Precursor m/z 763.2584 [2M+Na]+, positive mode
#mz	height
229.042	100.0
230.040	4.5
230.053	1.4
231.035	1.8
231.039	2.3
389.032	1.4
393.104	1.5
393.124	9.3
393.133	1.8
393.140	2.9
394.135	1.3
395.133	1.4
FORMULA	C20H22N2O3S
PRECURSOR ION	C40H44N4NaO6S2+
SMILES	CCC(C(=O)OC(C)c1nc2sc(C)c(C)c2c(=O)[nH]1)c1ccccc1
INSTRUMENT	Bruker timsTOF Pro 2
COLLISION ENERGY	60 eV
CCS	264.6
